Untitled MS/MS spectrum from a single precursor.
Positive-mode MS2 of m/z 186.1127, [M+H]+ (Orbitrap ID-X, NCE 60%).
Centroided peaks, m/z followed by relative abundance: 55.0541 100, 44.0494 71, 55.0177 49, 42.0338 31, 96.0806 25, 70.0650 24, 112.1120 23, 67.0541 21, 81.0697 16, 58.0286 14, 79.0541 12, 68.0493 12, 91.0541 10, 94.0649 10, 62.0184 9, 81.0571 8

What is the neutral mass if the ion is [M+H]+? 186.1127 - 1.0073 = 185.1054 Da.
Only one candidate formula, C9H15NO3, falls inside +/-5 ppm (+1.2 ppm; RDBE 3).
Assign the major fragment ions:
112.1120 C7H14N+, loss of C2H2O3
96.0806 C6H10N+, loss of C3H6O3
70.0650 C4H8N+, loss of C5H8O3
55.0541 C4H7+, loss of C5H9NO3
55.0177 C3H3O+, loss of C6H13NO2
44.0494 C2H6N+, loss of C7H10O3
42.0338 C2H4N+, loss of C7H12O3
Fragments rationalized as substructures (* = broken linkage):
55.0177 *CCC(*)=O
The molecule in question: 2-(2-oxoazocan-1-yl)acetic acid (C9H15NO3), SMILES C(C(=O)O)N1CCCCCCC1=O.
